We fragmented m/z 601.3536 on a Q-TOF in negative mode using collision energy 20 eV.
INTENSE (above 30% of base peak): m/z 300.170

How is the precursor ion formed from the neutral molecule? [2M-H]-. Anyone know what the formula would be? C17H23N3O2.
